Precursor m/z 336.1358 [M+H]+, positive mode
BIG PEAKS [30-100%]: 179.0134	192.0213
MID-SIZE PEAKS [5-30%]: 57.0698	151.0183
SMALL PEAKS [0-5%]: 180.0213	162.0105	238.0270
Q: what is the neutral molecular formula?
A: C18H22ClNO3
Q: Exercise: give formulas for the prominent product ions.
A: 192.0213 C10H7ClNO+, 57.0698 C4H9+
Q: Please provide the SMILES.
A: CCCCCC(C)OC(=O)COc1ccc(Cl)c2cccnc12
Q: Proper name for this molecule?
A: Cloquintocet-mexyl
Q: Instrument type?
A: Orbitrap ID-X
Q: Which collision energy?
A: 60% (normalized)
